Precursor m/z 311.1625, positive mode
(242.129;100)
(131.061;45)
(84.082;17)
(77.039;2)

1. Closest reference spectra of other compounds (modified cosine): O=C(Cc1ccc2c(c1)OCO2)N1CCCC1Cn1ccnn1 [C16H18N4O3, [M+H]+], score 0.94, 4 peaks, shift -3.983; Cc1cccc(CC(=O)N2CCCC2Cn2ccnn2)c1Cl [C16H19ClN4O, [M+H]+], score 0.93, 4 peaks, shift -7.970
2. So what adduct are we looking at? [M+H]+
3. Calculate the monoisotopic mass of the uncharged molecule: 310.1542
4. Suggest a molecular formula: C16H18N6O
5. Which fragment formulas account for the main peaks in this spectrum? 242.129 C14H16N3O+, 131.061 C8H7N2+, 84.082 C5H10N+
6. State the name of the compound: 2-(1H-indazol-5-yl)-1-[(2S)-2-[(1H-1,2,3-triazol-1-yl)methyl]pyrrolidin-1-yl]ethan-1-one
7. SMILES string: O=C(Cc1ccc2[nH]ncc2c1)N1CCCC1Cn1ccnn1
8. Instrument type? Bruker timsTOF Pro 2
9. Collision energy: stepped 20/40/60 eV
10. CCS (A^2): 167.6
